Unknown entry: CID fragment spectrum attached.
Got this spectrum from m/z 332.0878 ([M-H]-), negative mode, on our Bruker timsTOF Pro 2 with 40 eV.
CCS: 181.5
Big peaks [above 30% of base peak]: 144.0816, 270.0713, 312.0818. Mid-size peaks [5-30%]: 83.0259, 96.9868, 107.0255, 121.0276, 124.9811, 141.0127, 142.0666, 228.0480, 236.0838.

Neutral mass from [M-H]-: 332.0878 + 1.0073 = 333.0951 Da.
Candidate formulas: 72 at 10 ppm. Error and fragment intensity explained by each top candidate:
C16H16FN3O2S +1.1 ppm, 100%
C13H17F2N3O3S -2.4 ppm, 100%
C14H18F2NO4P +2.8 ppm, 100%
Explained-intensity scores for C16H16FN3O2S and C13H17F2N3O3S are indistinguishable; the molecular formula is C16H16FN3O2S (+1.1 ppm, RDBE 10).
What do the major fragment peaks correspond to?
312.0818 C16H14N3O2S-, loss of hydrogen fluoride (FH)
144.0816 C10H10N-, loss of C6H5FN2O2S
142.0666 C10H8N-, loss of C6H7FN2O2S
141.0127 C5H5N2OS-, loss of C11H10FNO
124.9811 C4HN2OS-, loss of C12H14FNO
96.9868 C3HN2S-, loss of C13H14FNO2
Product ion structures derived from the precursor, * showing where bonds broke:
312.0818 *C1(c2ccccc2)CCN(C(=O)c2csc(NC(C)=O)n2)C1
144.0816 *N1CCC(*)(c2ccccc2)C1
142.0666 *N1CCC(*)(c2ccccc2)C1
141.0127 *c1csc(NC(C)=O)n1
Formula C16H16FN3O2S - structure CC(=O)Nc1nc(C(=O)N2CCC(F)(c3ccccc3)C2)cs1.
